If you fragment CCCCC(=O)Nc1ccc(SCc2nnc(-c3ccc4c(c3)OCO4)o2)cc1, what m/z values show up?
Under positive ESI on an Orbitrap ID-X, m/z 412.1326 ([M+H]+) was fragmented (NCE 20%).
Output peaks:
412.132:999
203.045:725
328.075:353
394.121:94
149.023:65
147.044:61
204.053:25
